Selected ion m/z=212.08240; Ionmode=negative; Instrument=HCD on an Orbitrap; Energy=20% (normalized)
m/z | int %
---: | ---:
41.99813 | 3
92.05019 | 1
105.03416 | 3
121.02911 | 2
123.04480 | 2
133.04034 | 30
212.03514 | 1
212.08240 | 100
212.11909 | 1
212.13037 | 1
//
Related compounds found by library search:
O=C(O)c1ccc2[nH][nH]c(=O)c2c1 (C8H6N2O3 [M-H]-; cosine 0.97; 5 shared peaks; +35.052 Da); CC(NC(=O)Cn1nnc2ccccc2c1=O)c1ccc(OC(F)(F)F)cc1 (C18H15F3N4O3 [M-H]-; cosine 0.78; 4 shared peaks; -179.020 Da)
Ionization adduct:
[M-H]-
So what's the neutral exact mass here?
213.0902
What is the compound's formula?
C12H11N3O
Proposed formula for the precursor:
C12H10N3O-
Product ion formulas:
133.04034 C7H5N2O-
Is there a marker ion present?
41.99813 = cyanate
Q: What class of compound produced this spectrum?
Pyridines and derivatives / Pyridinecarboxylic acids and derivatives
What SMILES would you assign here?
c1cnccc1C(=O)NNc1ccccc1
